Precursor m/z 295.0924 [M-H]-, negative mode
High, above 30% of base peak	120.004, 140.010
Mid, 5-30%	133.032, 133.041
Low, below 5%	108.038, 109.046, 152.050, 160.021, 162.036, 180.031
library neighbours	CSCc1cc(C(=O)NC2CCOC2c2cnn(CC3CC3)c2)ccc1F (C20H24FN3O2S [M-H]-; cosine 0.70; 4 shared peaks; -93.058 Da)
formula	C14H17FN2O2S
precursor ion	C14H16FN2O2S-
fragments	140.010 C7H5FS-; 120.004 C7H4S-; 108.038 C7H5F-
smiles	CSCc1cc(C(=O)NC2CC(=O)N(C)C2)ccc1F
instrument	Bruker timsTOF Pro 2
collision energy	60 eV
ccs	174.0
